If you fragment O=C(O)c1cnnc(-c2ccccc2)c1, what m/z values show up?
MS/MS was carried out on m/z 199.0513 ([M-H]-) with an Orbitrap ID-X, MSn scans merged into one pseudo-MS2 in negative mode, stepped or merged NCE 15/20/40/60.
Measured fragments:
101.0395 (100), 155.0609 (49, C10H7N2-), 127.0549 (14), 199.0505 (9, C11H7N2O2-)
